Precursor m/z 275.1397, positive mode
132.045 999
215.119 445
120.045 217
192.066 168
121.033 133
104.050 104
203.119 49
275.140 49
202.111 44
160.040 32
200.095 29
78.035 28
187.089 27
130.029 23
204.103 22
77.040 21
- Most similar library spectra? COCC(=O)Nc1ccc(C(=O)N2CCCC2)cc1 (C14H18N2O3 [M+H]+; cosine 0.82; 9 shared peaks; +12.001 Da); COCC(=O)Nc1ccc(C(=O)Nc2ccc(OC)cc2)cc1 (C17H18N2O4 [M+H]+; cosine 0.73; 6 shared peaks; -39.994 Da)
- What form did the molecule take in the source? [M+H]+
- Possible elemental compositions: C15H18N2O3 (+2.5 ppm), C13H15FN6 (-6.6 ppm), C12H22N2O3S (-9.8 ppm); 19 CHNOPSFCl formulas within 10 ppm
- Neutral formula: C15H18N2O3
- What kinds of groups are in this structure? amide; methoxy; benzene ring
- Structure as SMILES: COCC(=O)Nc1ccc(-c2ncc(C(C)C)o2)cc1
- Which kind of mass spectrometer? Bruker timsTOF Pro 2
- Collision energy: 40 eV
- CCS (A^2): 170.8
